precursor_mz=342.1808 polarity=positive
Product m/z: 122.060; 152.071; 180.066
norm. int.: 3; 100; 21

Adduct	[M+H]+
Formula	C19H23N3O3
Precursor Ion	C19H24N3O3+
Smiles	Cc1c(OCC(=O)N2CCN(c3ccccc3)CC2)c(=O)ccn1C
Instrument	Orbitrap ID-X
Collision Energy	60% (normalized)
